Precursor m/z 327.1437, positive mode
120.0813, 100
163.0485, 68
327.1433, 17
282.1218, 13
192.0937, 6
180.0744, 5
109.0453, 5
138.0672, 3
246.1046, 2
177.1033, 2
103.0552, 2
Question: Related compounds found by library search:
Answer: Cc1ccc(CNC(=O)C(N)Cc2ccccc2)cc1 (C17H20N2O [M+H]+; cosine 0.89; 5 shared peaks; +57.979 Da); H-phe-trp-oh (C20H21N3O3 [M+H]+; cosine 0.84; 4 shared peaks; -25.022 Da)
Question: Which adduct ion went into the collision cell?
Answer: [M+H]+
Question: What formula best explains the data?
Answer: C15H17F3N4O
Question: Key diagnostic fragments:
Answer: 120.0813 = phenylalanine immonium
Question: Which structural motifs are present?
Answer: amide, primary amine, benzene ring, pyrazole, trifluoromethyl
Question: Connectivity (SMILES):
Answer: Cn1cc(CNC(=O)C(N)Cc2ccccc2)c(C(F)(F)F)n1
Question: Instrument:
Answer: Bruker timsTOF Pro 2
Question: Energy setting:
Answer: 20 eV
Question: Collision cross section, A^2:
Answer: 176.7
